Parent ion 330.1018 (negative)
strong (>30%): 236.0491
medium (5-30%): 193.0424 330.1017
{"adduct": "[M-H]-", "candidate_formulas": "C10H17F4N5OS (+0.2 ppm), C12H15F2N5O4 (-0.4 ppm), C17H18ClN3O2 (+1.0 ppm); 59 CHNOPSFCl formulas within 10 ppm", "formula": "C17H18ClN3O2", "smiles": "Cc1[nH]cnc1CNC(=O)C1CC12CCOc1ccc(Cl)cc12", "instrument": "Bruker timsTOF Pro 2", "collision_energy": "20 eV", "ccs": "182.8"}
